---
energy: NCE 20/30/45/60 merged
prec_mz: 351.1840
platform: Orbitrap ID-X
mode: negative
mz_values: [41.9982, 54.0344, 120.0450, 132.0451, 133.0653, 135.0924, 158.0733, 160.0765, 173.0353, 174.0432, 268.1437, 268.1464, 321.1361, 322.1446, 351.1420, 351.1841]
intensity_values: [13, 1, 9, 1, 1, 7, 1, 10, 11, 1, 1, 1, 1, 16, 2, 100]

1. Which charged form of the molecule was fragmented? [M-H]-
2. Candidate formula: C20H24N4O2
3. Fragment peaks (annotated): 322.1446 C18H18N4O2-, 41.9982 CNO-
4. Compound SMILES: Cn1nc2c(c1CNC(=O)c1cccc(C(=O)NC3CC3)c1)CCCC2
